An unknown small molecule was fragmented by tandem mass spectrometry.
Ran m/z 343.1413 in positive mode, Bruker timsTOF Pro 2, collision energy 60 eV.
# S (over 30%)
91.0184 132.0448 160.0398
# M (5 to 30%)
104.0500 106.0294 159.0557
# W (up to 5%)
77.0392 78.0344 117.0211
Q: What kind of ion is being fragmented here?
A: [M+H]+
Q: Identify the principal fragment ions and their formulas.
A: 160.0398 C9H6NO2+; 159.0557 C9H7N2O+; 132.0448 C8H6NO+; 106.0294 C6H4NO+; 104.0500 C7H6N+
Q: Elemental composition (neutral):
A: C17H18N4O4
Q: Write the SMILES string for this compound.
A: Cc1nc2c(C(=O)NC3COCC3Oc3cnn(C)c3)cccc2o1
